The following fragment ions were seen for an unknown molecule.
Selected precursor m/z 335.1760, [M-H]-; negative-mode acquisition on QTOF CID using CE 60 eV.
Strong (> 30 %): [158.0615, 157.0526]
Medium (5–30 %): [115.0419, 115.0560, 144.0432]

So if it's [M-H]-, the molecule itself is 335.1760 + 1.0073 = 336.1833 Da.
Mass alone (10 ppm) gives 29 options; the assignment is C21H24N2O2, error -1.5 ppm, RDBE 11.
The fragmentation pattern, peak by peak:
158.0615 C10H8NO-, loss of C11H15NO
157.0526 C10H7NO-, loss of C11H16NO
144.0432 C9H6NO-, loss of C12H17NO
115.0560 C9H7-, loss of C12H16N2O2
115.0419 C8H5N-, loss of C13H18NO2
Substructure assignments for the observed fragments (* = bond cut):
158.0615 *Cc1cc2ccccc2c(=O)[nH]1
157.0526 *Cc1cc2ccccc2c(=O)[nH]1
144.0432 *c1cc2ccccc2c(=O)[nH]1
115.0560 *c1cccc(C(*)CC)c1
Our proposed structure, CCC(c1cccc(OC)c1)N(C)Cc1cc2ccccc2c(=O)[nH]1, matches the formula C21H24N2O2.
